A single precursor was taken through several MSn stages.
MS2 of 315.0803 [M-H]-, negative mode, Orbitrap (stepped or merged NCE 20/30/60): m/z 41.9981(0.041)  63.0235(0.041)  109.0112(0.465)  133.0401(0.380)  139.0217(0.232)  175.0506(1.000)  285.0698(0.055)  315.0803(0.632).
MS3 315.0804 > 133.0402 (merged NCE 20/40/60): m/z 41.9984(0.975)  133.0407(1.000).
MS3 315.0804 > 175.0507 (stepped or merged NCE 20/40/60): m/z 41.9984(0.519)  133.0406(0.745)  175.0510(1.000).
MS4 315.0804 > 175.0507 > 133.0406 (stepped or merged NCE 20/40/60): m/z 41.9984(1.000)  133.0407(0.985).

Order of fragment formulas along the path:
C16H15N2O3S- -(C9H10O2S)-> C7H5N2O-
C16H15N2O3S- -(C7H8OS)-> C9H7N2O2- -(C2H2O)-> C7H5N2O-
1. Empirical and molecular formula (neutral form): C16H16N2O3S
2. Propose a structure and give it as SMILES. N(C(=O)c1cc2c(s1)CCOC2)c1cccc(NC(C)=O)c1
3. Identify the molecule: N-(3-acetamidophenyl)-4H,6H,7H-thieno[3,2-c]pyran-2-carboxamide
